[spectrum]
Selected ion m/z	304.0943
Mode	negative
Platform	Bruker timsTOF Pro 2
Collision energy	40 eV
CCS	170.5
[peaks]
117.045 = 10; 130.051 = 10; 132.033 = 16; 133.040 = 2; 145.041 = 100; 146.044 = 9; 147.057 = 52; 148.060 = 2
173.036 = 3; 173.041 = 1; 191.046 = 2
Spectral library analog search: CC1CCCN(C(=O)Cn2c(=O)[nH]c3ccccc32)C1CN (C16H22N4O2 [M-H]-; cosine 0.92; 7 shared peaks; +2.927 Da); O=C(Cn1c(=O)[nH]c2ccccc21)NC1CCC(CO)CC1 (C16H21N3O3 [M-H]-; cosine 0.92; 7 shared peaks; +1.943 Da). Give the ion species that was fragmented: [M-H]-. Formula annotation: C14H15N3O5. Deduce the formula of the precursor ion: C14H14N3O5-. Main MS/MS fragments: 147.057 C8H7N2O-, 145.041 C8H5N2O-, 132.033 C7H4N2O-, 130.051 C5H8NO3-, 117.045 C7H5N2-. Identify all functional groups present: carboxylic acid; amide; benzene ring; morpholine; imidazole. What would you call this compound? 4-[2-(2-oxo-2,3-dihydro-1H-1,3-benzodiazol-1-yl)acetyl]morpholine-3-carboxylic acid. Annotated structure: O=C(O)C1COCCN1C(=O)Cn1c(=O)[nH]c2ccccc21.
